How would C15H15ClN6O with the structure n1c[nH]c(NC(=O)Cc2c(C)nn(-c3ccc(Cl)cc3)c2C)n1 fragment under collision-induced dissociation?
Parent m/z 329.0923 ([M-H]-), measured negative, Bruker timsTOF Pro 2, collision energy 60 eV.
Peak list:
(109.0162, 100) C3HN4O- / (83.0371, 80) C2H3N4- / (176.0282, 14) C10H7ClN-.
